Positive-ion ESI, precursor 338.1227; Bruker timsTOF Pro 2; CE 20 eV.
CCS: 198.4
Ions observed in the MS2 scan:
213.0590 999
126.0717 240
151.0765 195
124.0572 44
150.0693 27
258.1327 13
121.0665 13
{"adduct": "[M+H]+", "candidate_formulas": "C17H20FNO3S (+1.9 ppm), C18H13F2N5 (+4.5 ppm), C11H22F3NO5S (-4.9 ppm), C15H17F2N5S (-5.5 ppm), C13H20FNO8 (-5.6 ppm); 61 CHNOPSFCl formulas within 10 ppm", "formula": "C17H20FNO3S", "name": "3-fluoro-N-[1-(4-methanesulfonyl-3-methoxyphenyl)ethyl]-4-methylaniline", "smiles": "COc1cc(C(C)Nc2ccc(C)c(F)c2)ccc1S(C)(=O)=O"}
